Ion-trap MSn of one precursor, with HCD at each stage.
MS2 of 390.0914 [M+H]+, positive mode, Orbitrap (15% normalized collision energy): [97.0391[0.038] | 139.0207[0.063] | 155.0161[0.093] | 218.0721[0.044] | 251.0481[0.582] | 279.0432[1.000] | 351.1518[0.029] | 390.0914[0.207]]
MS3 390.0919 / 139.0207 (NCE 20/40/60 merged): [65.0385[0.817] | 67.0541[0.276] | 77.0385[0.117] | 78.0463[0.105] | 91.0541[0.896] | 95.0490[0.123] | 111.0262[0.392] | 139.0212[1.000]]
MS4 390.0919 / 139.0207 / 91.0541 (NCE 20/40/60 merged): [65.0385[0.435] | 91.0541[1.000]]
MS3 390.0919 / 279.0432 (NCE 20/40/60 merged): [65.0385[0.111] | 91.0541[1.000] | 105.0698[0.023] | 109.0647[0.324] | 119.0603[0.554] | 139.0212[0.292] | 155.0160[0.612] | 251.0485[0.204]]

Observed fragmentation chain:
C18H17FN3O4S+, minus C11H10FN3O3 gives C7H7OS+, minus OS gives C7H7+
C18H17FN3O4S+, minus C6H6FN gives C12H11N2O4S+
Determine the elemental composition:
C18H16FN3O4S
Deduced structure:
c1(NC(=O)Cn2ccn(S(=O)(=O)c3ccc(C)cc3)c2=O)cccc(F)c1
